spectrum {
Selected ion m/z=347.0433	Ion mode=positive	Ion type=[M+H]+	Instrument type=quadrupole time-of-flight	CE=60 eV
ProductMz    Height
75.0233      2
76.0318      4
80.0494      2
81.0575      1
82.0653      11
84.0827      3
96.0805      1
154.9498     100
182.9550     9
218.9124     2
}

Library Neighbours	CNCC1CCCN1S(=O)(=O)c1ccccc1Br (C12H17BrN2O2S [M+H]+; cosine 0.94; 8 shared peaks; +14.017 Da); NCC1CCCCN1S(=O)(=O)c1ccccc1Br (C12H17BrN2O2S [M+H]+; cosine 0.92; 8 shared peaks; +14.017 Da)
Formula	C13H19BrN2O2S
Diagnostic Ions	84.0827 = tetrahydropyridinium (piperidine type)
Groups	secondary amine, sulfonamide, benzene ring, piperidine, aryl bromide
Smiles	CNCC1CCCN(S(=O)(=O)c2cccc(Br)c2)C1
